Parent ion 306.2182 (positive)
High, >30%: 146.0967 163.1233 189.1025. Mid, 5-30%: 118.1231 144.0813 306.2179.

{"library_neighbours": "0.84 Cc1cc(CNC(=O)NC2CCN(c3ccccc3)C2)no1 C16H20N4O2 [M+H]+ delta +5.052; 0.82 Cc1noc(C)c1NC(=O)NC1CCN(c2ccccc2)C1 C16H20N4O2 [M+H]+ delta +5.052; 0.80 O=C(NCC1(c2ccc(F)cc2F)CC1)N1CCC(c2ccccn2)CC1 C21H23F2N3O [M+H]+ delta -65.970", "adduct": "[M+H]+", "candidate_formulas": "C10H27N9S (-0.3 ppm), C17H27N3O2 (+2.0 ppm), C15H32NO3P (-3.5 ppm); 10 CHNOPSFCl formulas within 10 ppm", "formula": "C17H27N3O2", "rdbe": "6", "smiles": "CCCC(CCO)NC(=O)NC1CN(C)Cc2ccccc21", "instrument": "Bruker timsTOF Pro 2", "collision_energy": "20 eV", "ccs": "173.3"}
